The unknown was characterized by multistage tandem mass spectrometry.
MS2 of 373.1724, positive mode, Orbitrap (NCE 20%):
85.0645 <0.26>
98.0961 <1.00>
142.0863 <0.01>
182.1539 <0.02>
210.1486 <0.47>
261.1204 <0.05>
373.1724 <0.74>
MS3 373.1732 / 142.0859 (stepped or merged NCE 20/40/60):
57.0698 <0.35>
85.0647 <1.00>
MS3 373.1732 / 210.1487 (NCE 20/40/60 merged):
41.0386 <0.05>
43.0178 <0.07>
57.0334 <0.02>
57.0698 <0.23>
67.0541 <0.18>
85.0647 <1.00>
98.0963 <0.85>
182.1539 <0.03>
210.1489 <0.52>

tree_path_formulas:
C18H24F3N2O3+, minus C11H12F3NO gives C7H12NO2+
C18H24F3N2O3+, minus C6H4F3NO gives C12H20NO2+
Question: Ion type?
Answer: [M+H]+
Question: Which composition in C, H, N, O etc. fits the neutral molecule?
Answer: C18H23F3N2O3
Question: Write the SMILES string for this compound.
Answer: O=C(C1CCCCO1)N1CCC(COc2cccc(C(F)(F)F)n2)CC1
